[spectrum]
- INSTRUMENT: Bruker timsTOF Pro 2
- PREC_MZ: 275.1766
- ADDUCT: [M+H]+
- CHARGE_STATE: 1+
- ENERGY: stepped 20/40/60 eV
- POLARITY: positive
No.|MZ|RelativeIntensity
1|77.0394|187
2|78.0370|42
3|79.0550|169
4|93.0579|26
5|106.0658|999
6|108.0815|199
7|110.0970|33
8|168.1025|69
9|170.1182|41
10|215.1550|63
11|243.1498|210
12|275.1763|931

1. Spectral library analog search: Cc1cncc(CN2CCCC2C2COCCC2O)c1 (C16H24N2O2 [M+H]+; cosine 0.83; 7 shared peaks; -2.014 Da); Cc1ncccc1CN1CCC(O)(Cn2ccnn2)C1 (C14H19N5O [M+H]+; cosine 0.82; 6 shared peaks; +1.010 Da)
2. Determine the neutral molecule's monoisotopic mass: 274.1681
3. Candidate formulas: C16H22N2O2 (+4.4 ppm), C13H26N2O2S (-7.9 ppm), C11H22F4N2O (+9.1 ppm), C13H23F5 (-9.7 ppm); 11 CHNOPSFCl formulas within 10 ppm
4. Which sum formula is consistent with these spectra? C16H22N2O2
5. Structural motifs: ester, methoxy, tertiary amine, pyridine, pyrrolidine
6. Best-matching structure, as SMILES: C(=O)(OC)C12CCCC1CN(Cc1cccnc1C)C2
